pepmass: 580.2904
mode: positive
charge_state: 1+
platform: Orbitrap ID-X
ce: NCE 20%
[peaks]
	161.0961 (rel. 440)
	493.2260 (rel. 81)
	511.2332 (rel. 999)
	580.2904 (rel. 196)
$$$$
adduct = [M+H]+
formula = C34H37N5O4
precursor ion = C34H38N5O4+
fragments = 161.0961 C11H13O+
class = Anilides
smiles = Cc1c(NC(=O)c2ccc(C(C)(C)C)cc2)cccc1-c1cn(C)c(=O)c(Nc2ccc(C(=O)N3CCOCC3)cc2)n1
